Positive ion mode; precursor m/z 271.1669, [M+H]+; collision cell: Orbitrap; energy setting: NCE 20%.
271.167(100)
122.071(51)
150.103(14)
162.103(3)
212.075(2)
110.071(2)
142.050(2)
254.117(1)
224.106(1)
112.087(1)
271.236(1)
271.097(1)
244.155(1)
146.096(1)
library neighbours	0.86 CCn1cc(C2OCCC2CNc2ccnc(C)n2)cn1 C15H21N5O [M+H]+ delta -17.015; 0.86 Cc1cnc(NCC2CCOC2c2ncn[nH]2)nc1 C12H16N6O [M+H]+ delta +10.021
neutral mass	270.1593
candidate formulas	C14H18N6 (+1.2 ppm), C11H19FN6O (-3.0 ppm), C13H22F4O (-3.9 ppm); 5 CHNOPSFCl formulas within 5 ppm
formula	C14H18N6
fragments	150.103 C8H12N3+, 122.071 C6H8N3+
name	1-methyl-5-(5,6,7,8-tetrahydroquinazolin-4-yl)-1H,4H,5H,6H-pyrrolo[3,4-c]pyrazol-3-amine
smiles	Cn1nc(N)c2c1CN(c1ncnc3c1CCCC3)C2
